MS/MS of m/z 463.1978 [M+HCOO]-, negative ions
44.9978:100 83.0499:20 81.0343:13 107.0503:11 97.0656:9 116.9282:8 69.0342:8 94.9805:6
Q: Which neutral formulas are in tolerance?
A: C20H30F3N2O2P (-0.2 ppm), C23H30O7 (+1.1 ppm), C18H30F4O6 (+4.2 ppm); 64 CHNOPSFCl formulas within 5 ppm
Q: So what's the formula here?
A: C23H30O7
Q: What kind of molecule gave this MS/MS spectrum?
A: Naphthofurans
Q: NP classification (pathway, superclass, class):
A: Terpenoids / Sesquiterpenoids / Drimane sesquiterpenoids
Q: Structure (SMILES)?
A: CC(O)C(=O)C=CC=CC(=O)OC1C=C2COC(=O)C2(O)C2(C)CCCC(C)(C)C12
Q: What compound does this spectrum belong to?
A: (E,E)-6-carbonyl-7-hydroxy-2,4-octadienoic acid 6-strobilactone-B ester
Q: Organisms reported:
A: Aspergillus ustus
Q: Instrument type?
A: Orbitrap ID-X
Q: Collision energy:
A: NCE 60
